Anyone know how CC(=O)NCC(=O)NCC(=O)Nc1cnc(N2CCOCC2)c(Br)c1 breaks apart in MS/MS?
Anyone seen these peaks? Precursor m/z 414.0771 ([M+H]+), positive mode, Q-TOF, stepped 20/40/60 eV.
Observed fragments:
414.078 999 C15H21BrN5O4+
372.066 100 C13H19BrN5O3+
315.045 658 C11H16BrN4O2+
271.021 93 C9H12BrN4O+
270.021 110
258.023 790 C9H13BrN3O+
225.997 240 C8H9BrN3+
215.996 297
213.994 369
211.983 84 C7H7BrN3+
157.061 111 C6H9N2O3+
134.071 100
100.040 545 C4H6NO2+
72.045 81 C3H6NO+
CCS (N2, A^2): 188.5
